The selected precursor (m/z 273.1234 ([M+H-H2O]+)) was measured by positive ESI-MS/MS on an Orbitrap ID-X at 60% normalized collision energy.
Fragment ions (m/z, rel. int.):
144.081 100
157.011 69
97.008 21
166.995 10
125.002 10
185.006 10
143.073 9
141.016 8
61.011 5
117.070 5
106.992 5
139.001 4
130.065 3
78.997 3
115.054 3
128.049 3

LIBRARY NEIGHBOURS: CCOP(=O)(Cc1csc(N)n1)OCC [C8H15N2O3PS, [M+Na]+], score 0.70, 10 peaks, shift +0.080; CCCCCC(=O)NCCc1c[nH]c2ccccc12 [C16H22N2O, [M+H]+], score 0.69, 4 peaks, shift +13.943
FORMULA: C15H18N2O4
